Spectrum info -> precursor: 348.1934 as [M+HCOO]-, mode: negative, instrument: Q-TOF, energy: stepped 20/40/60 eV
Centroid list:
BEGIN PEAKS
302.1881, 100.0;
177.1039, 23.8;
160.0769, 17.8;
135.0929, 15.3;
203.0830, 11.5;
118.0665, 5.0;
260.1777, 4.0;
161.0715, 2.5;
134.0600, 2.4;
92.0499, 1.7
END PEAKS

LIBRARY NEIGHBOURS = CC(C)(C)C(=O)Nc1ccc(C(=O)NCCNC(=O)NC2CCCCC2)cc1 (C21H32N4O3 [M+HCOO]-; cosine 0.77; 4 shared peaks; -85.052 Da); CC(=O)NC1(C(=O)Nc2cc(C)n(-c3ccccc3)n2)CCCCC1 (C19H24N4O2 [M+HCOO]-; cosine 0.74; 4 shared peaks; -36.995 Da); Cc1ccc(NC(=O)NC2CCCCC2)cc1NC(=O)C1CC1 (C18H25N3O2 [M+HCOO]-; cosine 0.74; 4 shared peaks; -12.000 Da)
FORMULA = C17H25N3O2
PRECURSOR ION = C18H26N3O4-
FRAGMENTS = 302.1881 C17H24N3O2-, 203.0830 C11H11N2O2-, 177.1039 C10H13N2O-, 160.0769 C10H10NO-, 135.0929 C8H11N2-
RDBE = 7
GROUPS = amide; urea; benzene ring
NAME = N-(3-{1-[(cyclohexylcarbamoyl)amino]ethyl}phenyl)acetamide
SMILES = CC(=O)Nc1cccc(C(C)NC(=O)NC2CCCCC2)c1
